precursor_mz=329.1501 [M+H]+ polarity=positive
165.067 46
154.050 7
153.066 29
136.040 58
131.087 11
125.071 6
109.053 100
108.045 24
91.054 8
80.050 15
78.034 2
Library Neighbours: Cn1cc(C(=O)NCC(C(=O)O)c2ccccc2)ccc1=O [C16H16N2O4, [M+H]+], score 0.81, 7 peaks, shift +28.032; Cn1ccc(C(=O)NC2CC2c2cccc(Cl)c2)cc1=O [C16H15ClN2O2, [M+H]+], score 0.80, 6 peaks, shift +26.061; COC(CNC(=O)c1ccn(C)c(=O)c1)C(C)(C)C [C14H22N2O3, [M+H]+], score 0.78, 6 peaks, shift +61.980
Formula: C18H20N2O4
Rdbe: 10
Smiles: CCC(CNC(=O)c1ccn(C)c(=O)c1)(C(=O)O)c1ccccc1
Instrument: Bruker timsTOF Pro 2
Collision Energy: 40 eV
Ccs: 179.0
